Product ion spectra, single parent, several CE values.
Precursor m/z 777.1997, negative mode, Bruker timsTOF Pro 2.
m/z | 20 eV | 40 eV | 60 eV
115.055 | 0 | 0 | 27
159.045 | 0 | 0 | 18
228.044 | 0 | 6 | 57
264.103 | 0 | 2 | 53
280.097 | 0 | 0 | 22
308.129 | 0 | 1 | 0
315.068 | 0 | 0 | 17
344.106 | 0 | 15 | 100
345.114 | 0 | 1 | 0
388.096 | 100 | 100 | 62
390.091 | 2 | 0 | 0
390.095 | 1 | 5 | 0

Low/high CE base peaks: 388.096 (C20H19ClNO5-) / 344.106 (C19H19ClNO3-).
What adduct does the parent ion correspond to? [2M-H]-. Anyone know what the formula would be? C20H20ClNO5. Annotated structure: CCOc1c(Cl)cc(C(=O)NC2(C(=O)O)Cc3ccccc3C2)cc1OC.
